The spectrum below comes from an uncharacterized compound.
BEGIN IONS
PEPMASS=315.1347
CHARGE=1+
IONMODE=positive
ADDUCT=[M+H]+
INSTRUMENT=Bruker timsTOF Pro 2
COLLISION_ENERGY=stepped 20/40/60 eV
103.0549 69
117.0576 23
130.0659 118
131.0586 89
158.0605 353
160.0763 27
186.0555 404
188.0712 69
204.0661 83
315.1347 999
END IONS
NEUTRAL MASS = 314.1267
PRECURSOR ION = C17H19N2O4+
FRAGMENTS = 204.0661 C11H10NO3+, 188.0712 C11H10NO2+, 186.0555 C11H8NO2+, 158.0605 C10H8NO+, 130.0659 C9H8N+
FORMULA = C17H18N2O4
RDBE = 10
GROUPS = carboxylic acid, amide, pyridine, piperidine, furan
SMILES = c1(C(=O)N2CCCCC2C(=O)O)ccc(-c2ccco2)nc1C
NAME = 1-[6-(furan-2-yl)-2-methylpyridine-3-carbonyl]piperidine-2-carboxylic acid
